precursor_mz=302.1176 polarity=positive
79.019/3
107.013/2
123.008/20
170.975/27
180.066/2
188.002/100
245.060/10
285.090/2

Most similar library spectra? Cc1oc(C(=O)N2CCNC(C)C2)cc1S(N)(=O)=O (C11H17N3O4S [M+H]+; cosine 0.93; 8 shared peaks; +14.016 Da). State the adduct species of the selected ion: [M+H]+. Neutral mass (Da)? 301.1096. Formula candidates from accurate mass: C12H19N3O4S (+2.3 ppm), C13H20NO5P (+8.0 ppm), C12H16FN3O5 (+9.7 ppm); 42 CHNOPSFCl formulas within 10 ppm. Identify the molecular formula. C12H19N3O4S. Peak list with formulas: 245.060 C9H13N2O4S+, 188.002 C6H6NO4S+, 170.975 C6H3O4S+. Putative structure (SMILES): Cc1oc(C(=O)N2CC(C)NC(C)C2)cc1S(N)(=O)=O. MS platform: Bruker timsTOF Pro 2. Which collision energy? 40 eV. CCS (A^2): 177.7.
